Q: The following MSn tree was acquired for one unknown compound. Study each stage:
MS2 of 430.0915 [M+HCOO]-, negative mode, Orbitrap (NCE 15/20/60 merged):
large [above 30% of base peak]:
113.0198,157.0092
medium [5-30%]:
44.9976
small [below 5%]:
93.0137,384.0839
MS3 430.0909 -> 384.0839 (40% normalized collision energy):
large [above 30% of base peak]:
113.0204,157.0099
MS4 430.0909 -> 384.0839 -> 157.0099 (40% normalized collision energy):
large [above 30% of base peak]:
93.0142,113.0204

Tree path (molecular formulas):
C19H16F4NO6- -(CH2O2)-> C18H14F4NO4- -(C8H12F3NO3)-> C10H2FO-
formula: C18H15F4NO4
smiles: O=C(NCCOCCOC(=O)c1ccc(F)c(F)c1)c1ccc(F)c(F)c1
